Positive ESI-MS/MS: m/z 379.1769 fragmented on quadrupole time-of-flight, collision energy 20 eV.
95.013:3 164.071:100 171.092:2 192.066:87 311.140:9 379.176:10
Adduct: [M+H]+
Candidate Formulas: C20H30Cl2F2 (+1.0 ppm), C21H22N4O3 (+1.1 ppm), C15H29F3O5S (+2.2 ppm), C19H27N2O4P (-3.2 ppm), C21H27FO3S (+8.3 ppm); 87 CHNOPSFCl formulas within 10 ppm
Formula: C21H22N4O3
Fragments: 311.140 C18H19N2O3+, 192.066 C10H10NO3+, 164.071 C9H10NO2+
Groups: amide, benzene ring, pyrrolidine, furan, pyrazole
Smiles: O=C(NCc1ccc(Cn2cccn2)cc1)C1CCCN1C(=O)c1ccco1
Name: 1-(furan-2-carbonyl)-N-({4-[(1H-pyrazol-1-yl)methyl]phenyl}methyl)pyrrolidine-2-carboxamide
